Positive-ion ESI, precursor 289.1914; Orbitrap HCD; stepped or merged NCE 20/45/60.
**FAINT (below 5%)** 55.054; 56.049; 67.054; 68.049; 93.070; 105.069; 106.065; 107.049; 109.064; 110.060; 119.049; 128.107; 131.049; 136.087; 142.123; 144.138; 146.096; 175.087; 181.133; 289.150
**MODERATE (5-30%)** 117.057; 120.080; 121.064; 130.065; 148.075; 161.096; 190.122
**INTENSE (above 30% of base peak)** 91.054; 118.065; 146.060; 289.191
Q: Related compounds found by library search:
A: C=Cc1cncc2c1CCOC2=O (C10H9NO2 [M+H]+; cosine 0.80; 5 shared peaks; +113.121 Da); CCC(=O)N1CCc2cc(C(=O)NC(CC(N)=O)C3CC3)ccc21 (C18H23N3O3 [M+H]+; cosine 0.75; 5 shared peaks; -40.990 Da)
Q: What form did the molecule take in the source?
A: [M+H]+
Q: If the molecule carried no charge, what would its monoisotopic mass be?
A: 288.1838
Q: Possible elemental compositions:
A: C17H24N2O2 (+1.2 ppm), C7H22F2N8O2 (+2.6 ppm), C14H25FN2O3 (-2.8 ppm), C15H29O3P (-4.5 ppm); 6 CHNOPSFCl formulas within 5 ppm
Q: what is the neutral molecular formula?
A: C17H24N2O2
Q: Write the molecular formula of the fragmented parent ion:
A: C17H25N2O2+
Q: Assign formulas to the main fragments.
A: 148.075 C9H10NO+; 146.060 C9H8NO+; 130.065 C9H8N+; 121.064 C8H9O+; 120.080 C8H10N+; 118.065 C8H8N+; 117.057 C8H7N+; 91.054 C7H7+
Q: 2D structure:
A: CCCC1(CO)CCN(C(=O)c2cccnc2C2CC2)C1
